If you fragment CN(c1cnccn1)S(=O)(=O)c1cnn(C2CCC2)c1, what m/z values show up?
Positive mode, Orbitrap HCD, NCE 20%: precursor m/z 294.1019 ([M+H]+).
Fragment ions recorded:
# MZ,Relative intensity
294.102,100
240.055,3
230.140,4
203.049,10
185.038,48
172.018,4
121.076,3
109.063,13
108.056,8
55.054,4
